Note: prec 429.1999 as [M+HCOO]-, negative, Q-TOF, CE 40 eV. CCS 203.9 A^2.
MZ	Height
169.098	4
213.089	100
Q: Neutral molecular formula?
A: C20H27F3N2O2
Q: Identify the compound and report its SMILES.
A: O=C(NCC1(c2cccc(C(F)(F)F)c2)CCCC1)NC1CCC(O)CC1
